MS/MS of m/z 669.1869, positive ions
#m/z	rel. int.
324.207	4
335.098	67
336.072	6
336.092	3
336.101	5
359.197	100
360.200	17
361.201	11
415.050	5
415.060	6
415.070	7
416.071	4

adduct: [2M+H]+
neutral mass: 334.0900
formula: C15H15FN4O2S
precursor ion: C30H31F2N8O4S2+
instrument: Bruker timsTOF Pro 2
collision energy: 20 eV
ccs: 245.9
